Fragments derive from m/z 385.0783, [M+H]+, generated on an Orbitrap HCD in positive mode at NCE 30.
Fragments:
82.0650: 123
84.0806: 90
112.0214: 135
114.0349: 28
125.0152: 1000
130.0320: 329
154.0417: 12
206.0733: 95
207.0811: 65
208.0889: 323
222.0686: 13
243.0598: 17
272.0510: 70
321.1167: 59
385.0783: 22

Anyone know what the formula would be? C17H18ClFN2O3S
Candidate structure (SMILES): O=S(=O)(Cc1cccc(Cl)c1)N1CCC(COc2ccc(F)cn2)C1
Name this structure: 2-({1-[(3-chlorophenyl)methanesulfonyl]pyrrolidin-3-yl}methoxy)-5-fluoropyridine
